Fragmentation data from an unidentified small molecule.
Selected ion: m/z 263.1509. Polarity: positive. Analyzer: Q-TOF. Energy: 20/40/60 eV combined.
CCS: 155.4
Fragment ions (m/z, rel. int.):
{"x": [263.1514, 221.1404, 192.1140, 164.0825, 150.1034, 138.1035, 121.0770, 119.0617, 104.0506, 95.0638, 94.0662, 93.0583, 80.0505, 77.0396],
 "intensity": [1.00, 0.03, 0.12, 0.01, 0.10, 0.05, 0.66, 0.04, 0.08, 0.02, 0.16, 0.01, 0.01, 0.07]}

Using [M+H]+, the arithmetic 263.1509 - 1.0073 gives 262.1436 Da for M.
We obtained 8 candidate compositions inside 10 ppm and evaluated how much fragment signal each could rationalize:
C10H19FN4O3 -1.9 ppm, 18%
C13H18N4O2 +2.5 ppm, 98%
C11H23N2O3P -3.8 ppm, 15%
C8H19ClN8 +5.7 ppm, 19%
C8H18F4N4O +7.4 ppm, 3%
Note: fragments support C13H18N4O2 best. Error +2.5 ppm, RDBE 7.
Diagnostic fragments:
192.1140 C10H14N3O+, loss of C3H5NO
150.1034 C8H12N3+, loss of C5H7NO2
138.1035 C7H12N3+, loss of C6H7NO2
121.0770 C7H9N2+, loss of C6H10N2O2
119.0617 C7H7N2+, loss of C6H12N2O2
104.0506 C7H6N+, loss of C6H13N3O2
94.0662 C6H8N+, loss of C7H11N3O2
Substructure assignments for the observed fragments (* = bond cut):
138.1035 *NC1CCc2[nH]cnc2C1
121.0770 *C1CCc2[nH]cnc2C1
119.0617 *C1CCc2[nH]cnc2C1
We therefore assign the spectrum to CC(=O)N1CC(C(=O)NC2CCc3[nH]cnc3C2)C1, a compound of formula C13H18N4O2.
